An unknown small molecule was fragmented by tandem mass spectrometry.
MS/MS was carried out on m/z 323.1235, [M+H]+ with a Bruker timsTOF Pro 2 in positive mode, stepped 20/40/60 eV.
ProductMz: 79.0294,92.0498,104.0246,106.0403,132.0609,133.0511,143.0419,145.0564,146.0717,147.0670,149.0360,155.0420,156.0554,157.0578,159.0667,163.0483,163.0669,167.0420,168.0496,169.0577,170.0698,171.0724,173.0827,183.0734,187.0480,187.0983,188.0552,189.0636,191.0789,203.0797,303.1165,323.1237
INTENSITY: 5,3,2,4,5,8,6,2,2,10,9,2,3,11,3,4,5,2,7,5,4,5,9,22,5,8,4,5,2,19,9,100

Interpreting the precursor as [M+H]+ gives M = 323.1235 - 1.0073, i.e. 322.1162 Da.
Exam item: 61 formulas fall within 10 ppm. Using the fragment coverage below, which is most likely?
C13H20F2N2O3S -0.1 ppm, 76%
C11H14F4N6O -0.9 ppm, 78%
C14H13F3N6 +2.6 ppm, 91%
In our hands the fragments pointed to C14H13F3N6: +2.6 ppm, RDBE 10.
Working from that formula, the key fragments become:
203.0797 C9H10F3N2+, loss of C5H4N4
183.0734 C9H9F2N2+, loss of C5H5FN4
173.0827 C9H9N4+, loss of C5H5F3N2
157.0578 C7H7F2N2+, loss of C7H7FN4
147.0670 C7H7N4+, loss of C7H7F3N2
Best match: N#Cc1nccnc1N1CCCC(c2ncc(C(F)(F)F)[nH]2)C1 [C14H13F3N6]
